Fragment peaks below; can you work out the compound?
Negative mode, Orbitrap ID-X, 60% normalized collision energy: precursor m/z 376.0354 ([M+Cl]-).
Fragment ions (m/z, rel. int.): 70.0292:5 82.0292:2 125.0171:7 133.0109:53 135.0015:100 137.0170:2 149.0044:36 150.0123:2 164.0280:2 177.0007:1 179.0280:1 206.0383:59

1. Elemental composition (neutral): C17H15N3OS2
2. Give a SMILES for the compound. CC(O)(CNc1nc2cnccc2s1)c1cc2ccccc2s1
